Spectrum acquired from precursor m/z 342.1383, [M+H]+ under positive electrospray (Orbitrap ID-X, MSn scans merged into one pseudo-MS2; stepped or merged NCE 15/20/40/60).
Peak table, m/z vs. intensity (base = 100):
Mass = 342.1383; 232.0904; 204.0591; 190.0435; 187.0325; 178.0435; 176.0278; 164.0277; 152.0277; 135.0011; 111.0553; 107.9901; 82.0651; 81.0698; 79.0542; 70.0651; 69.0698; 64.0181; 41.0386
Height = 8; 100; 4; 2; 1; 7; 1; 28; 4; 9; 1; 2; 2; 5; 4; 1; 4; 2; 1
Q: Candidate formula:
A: C17H19N5OS
Q: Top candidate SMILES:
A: Cc1ccc(OCC2CCN(c3ncnc4sccc34)CC2)nn1
